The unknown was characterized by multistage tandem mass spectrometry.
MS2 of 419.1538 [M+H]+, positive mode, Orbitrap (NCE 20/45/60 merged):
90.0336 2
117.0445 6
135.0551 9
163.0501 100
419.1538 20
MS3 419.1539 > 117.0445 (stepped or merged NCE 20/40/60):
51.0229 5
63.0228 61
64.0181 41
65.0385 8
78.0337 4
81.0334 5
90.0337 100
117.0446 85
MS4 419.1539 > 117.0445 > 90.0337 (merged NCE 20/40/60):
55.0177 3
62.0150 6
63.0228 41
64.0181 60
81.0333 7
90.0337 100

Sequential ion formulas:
C23H23N4O2S+ -(C16H18N2O2S)-> C7H5N2+ -(CHN)-> C6H4N+
Molecular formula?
C23H22N4O2S
Which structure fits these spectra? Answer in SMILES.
C1CN(C(=O)c2cn3ccccc3n2)CCC1c1nc(-c2ccccc2OC)cs1
